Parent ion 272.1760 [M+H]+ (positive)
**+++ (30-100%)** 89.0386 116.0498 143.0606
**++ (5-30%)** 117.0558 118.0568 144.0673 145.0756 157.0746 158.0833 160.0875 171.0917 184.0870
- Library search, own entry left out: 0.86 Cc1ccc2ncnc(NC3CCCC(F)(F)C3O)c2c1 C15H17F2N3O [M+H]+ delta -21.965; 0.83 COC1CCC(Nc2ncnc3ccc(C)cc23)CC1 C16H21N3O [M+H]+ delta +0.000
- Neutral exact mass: 271.1685
- Candidate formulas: C8H23ClFN7 (-0.1 ppm), C16H21N3O (+1.0 ppm), C15H26ClNO (-5.8 ppm); 8 CHNOPSFCl formulas within 10 ppm
- What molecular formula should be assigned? C16H21N3O
- What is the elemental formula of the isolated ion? C16H22N3O+
- What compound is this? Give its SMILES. CCOC1CCCC1Nc1ncnc2ccc(C)cc12
- MS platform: Bruker timsTOF Pro 2
- Which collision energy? 60 eV
- Collision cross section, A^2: 168.4
